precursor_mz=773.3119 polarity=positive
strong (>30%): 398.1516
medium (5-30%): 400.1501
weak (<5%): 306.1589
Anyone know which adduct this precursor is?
[2M+Na]+
Neutral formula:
C19H25N3O3S
Best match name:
2-{3-[2-(1H-indol-2-yl)piperidin-1-yl]-3-oxopropyl}-1lambda6,2-thiazolidine-1,1-dione
2D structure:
O=C(CCN1CCCS1(=O)=O)N1CCCCC1c1cc2ccccc2[nH]1
Instrument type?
Bruker timsTOF Pro 2
Collision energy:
60 eV
CCS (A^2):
253.9
